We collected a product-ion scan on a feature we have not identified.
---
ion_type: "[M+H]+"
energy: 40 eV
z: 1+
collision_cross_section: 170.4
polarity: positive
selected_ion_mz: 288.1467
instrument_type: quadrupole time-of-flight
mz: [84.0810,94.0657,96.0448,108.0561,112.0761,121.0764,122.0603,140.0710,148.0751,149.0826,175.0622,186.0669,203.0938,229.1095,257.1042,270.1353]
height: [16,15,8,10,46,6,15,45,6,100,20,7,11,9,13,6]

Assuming [M+H]+, what neutral mass results? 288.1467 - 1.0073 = 287.1394 Da.
We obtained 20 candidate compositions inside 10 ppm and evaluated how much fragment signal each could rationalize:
C11H18FN5O3 +0.2 ppm, 90%
C14H17N5O2 +4.2 ppm, 100%
C9H18ClN9 +7.2 ppm, 68%
C11H21N5O2S -7.6 ppm, 80%
Fragment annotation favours C14H17N5O2, with a +4.2 ppm error and RDBE of 9.
Product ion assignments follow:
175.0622 C8H7N4O+, loss of C6H11NO
149.0826 C7H9N4+, loss of C7H9NO2
140.0710 C7H10NO2+, loss of C7H8N4
122.0603 C7H8NO+, loss of C7H10N4O
112.0761 C6H10NO+, loss of C8H8N4O
94.0657 C6H8N+, loss of C8H10N4O2
84.0810 C5H10N+, loss of C9H8N4O2; tetrahydropyridinium (piperidine type)
Interpreted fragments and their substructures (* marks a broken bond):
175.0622 *C(=O)Nc1cnc2[nH]nc(C)c2c1
149.0826 *Nc1cnc2[nH]nc(C)c2c1
140.0710 *C(=O)C1CCN(C)C(=O)C1
112.0761 *C1CCN(C)C(=O)C1
The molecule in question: 1-methyl-N-{3-methyl-1H-pyrazolo[3,4-b]pyridin-5-yl}-2-oxopiperidine-4-carboxamide (C14H17N5O2), SMILES Cc1n[nH]c2ncc(NC(=O)C3CCN(C)C(=O)C3)cc12.
